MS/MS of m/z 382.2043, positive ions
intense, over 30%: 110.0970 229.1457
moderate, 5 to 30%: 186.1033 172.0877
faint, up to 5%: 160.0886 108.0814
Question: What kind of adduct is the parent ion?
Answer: [M+H]+
Question: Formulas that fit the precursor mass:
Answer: C21H24FN5O (+1.4 ppm), C18H34ClFNO2P (-7.7 ppm), C13H25F2N7O4 (+9.0 ppm); 51 CHNOPSFCl formulas within 10 ppm
Question: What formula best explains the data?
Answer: C21H24FN5O
Question: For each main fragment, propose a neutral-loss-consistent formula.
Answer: 110.0970 C7H12N+
Question: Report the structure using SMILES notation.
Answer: C(C)(C(=O)Nc1ccc(C)c(F)c1)N1CCC(c2nnc3ccccn23)CC1
Question: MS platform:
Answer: Bruker timsTOF Pro 2
Question: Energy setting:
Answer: 40 eV
Question: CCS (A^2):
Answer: 196.3
